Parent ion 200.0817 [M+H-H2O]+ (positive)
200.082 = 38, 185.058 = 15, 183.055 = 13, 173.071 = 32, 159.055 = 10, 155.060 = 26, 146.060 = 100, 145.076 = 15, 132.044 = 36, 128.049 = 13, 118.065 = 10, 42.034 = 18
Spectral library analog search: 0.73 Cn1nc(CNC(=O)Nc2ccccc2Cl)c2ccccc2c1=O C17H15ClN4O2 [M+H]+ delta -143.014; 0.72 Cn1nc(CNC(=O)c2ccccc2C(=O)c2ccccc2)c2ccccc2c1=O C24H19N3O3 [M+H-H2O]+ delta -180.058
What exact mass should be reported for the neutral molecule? 217.0851
Based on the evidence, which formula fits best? C11H11N3O2
Formula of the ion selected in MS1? C11H10N3O+
Identify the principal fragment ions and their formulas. 185.058 C10H7N3O+, 183.055 C11H7N2O+, 155.060 C10H7N2+
What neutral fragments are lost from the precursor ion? CH3 (a methyl radical) to 185.058, H3N (ammonia) to 183.055
Q: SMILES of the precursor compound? Cn1cc(Nc2ccccc2)c(C(=O)O)n1
Instrument: Orbitrap ID-X
Collision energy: NCE 45
